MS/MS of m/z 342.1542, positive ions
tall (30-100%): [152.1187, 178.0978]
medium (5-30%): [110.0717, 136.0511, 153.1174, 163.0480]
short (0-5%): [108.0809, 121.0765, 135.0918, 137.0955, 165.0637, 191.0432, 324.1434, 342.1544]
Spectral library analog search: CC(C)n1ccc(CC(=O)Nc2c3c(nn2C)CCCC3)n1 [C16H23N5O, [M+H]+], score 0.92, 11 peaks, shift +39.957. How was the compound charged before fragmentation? [M+H]+. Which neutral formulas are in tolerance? C15H18F3N5O (+1.7 ppm), C13H23F3N3O2P (-3.2 ppm), C14H22F3NO5 (+5.6 ppm), C17H21F2NO4 (+9.0 ppm); 43 CHNOPSFCl formulas within 10 ppm. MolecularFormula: C15H18F3N5O. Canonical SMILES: C1CCc2nn(C)c(NC(=O)Cc3ccn(CC(F)(F)F)n3)c2C1. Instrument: Bruker timsTOF Pro 2. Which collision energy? 40 eV. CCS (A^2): 175.2.
